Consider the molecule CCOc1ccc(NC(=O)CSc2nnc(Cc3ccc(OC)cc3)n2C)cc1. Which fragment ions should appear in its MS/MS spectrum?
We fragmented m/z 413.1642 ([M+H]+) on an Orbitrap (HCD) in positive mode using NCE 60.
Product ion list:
tall	121.0646
medium	122.0598; 128.0274; 133.0646; 150.0547; 236.0851; 276.0801
short	107.0489
